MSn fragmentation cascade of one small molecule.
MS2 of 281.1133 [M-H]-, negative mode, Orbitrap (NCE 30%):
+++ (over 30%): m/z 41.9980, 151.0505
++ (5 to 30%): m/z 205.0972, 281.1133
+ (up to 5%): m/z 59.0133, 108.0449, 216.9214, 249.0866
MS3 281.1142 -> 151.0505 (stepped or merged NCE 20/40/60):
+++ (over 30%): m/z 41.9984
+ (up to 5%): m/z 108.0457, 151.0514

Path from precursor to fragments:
C13H17N2O5- -(C6H10O3)-> C7H7N2O2-
1. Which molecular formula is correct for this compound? C13H18N2O5
2. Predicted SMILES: C(C)(COC)(CC(=O)O)NC(=O)c1ccc(=O)n(C)c1
